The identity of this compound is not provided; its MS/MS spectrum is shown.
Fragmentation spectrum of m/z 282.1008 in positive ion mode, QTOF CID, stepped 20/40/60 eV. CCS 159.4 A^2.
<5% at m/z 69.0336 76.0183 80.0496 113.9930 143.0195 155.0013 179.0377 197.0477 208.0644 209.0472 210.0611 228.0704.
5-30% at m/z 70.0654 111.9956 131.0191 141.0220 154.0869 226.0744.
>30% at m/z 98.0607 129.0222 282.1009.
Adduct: [M+H]+
Formula: C13H16ClN3O2
Smiles: C1C(C(=O)Nc2cc(Cl)ccn2)CCN1C(=O)CC
